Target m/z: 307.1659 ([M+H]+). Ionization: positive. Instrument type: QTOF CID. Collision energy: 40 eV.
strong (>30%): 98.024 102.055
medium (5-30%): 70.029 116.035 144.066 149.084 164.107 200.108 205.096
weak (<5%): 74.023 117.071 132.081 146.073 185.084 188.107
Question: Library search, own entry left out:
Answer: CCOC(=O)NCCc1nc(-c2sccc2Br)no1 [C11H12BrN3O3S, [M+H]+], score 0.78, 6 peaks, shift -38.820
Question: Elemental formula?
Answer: C16H22N2O4
Question: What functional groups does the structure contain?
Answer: amide; methoxy; carbamate; benzene ring
Question: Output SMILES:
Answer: CCOC(=O)NCCC(=O)Nc1c(OC)ccc2c1CCC2
